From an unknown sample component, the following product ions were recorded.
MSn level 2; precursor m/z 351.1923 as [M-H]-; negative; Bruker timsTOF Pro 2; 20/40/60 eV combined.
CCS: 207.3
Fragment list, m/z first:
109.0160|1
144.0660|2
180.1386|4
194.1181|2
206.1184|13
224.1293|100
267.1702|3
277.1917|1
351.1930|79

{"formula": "C18H28N2O5", "groups": "carboxylic acid; amide; lactam; morpholine", "smiles": "CC1CCC(N2CC(C(=O)N3CCOC(CC(=O)O)C3)CC2=O)CC1"}
